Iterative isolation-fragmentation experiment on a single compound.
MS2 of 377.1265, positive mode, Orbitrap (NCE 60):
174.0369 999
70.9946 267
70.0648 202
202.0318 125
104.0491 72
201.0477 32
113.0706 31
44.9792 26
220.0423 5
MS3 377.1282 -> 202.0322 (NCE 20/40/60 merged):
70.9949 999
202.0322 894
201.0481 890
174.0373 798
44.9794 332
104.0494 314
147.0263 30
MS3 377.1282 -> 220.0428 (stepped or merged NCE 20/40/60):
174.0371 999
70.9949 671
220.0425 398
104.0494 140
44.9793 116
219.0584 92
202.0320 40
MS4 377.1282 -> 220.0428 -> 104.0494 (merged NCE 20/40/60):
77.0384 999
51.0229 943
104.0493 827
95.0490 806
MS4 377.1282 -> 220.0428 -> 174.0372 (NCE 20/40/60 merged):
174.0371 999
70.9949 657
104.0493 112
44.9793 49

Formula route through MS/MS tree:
C17H21N4O4S+ -(C6H13N3O3)-> C11H8NOS+
- Adduct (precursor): [M+H]+
- Molecular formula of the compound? C17H20N4O4S
- SMILES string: NC(=O)NCCCC(NC(=O)Cc1csc(-c2ccccc2)n1)C(=O)O
